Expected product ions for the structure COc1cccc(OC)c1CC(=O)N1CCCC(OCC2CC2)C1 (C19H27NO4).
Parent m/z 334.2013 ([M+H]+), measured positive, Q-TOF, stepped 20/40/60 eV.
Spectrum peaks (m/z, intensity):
mass	rel_int	ion
77.0392	0.10	C6H5+
84.0812	0.63	C5H10N+
91.0547	0.67	C7H7+
93.0704	0.11	C7H9+
102.0918	0.34	C5H12NO+
151.0761	0.94	C9H11O2+
156.1390	0.45	C9H18NO+
280.1550	0.51	C15H22NO4+
334.2018	1.00	C19H28NO4+
CCS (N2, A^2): 178.9
